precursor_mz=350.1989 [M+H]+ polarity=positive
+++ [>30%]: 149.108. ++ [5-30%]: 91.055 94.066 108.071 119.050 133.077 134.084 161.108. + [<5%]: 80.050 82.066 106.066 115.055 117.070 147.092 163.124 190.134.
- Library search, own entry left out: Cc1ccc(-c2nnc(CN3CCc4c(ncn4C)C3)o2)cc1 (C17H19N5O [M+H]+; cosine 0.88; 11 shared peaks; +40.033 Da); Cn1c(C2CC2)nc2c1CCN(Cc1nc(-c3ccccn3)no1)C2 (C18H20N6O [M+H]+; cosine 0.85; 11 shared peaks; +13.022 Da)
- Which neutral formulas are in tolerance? C17H24FN5O2 (+0.6 ppm), C19H28ClN3O (-1.3 ppm), C12H25ClFN9 (+3.1 ppm), C20H23N5O (+3.9 ppm); 27 CHNOPSFCl formulas within 10 ppm
- Based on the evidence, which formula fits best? C20H23N5O
- Major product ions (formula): 161.108 C10H13N2+; 149.108 C9H13N2+; 134.084 C8H10N2+; 133.077 C8H9N2+; 108.071 C6H8N2+; 91.055 C7H7+
- SMILES: Cc1ccc(-c2nnc(CN3CCc4c(nc(C5CC5)n4C)C3)o2)cc1
- Instrument: Bruker timsTOF Pro 2
- Energy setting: 60 eV
